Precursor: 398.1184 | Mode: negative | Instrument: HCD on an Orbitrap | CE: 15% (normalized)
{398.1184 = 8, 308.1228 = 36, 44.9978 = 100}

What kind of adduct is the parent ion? [M+HCOO]-. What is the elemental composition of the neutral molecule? C16H20FN3O3S. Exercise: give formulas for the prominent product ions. 308.1228 C15H19FN3OS-; 44.9978 CHO2-. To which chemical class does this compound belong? Organoheterocyclic compounds > Thiazinanes > Thiomorpholines. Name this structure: Sutezolid. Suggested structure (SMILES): CC(=O)NCC1CN(c2ccc(N3CCSCC3)c(F)c2)C(=O)O1.
